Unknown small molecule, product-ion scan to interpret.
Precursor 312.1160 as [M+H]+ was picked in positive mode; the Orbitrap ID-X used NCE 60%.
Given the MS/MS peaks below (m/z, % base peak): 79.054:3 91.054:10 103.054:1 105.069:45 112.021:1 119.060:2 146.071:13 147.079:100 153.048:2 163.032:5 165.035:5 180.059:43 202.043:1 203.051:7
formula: C17H17N3OS
smiles: Cc1sc(-c2ccn[nH]2)cc1NC(=O)CCc1ccccc1
name: N-[2-METHYL-5-(1H-PYRAZOL-5-YL)THIOPHEN-3-YL]-3-PHENYLPROPANAMIDE
